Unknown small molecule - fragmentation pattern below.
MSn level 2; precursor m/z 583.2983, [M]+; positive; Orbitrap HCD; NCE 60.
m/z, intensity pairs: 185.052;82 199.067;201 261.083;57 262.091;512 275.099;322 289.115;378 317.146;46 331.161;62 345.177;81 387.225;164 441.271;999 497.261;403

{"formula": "C37H44O4P+", "groups": "ketone, methoxy, benzene ring, long alkyl chain", "name": "mitoquinone", "smiles": "COC1=C(OC)C(=O)C(CCCCCCCCCC[P+](c2ccccc2)(c2ccccc2)c2ccccc2)=C(C)C1=O"}
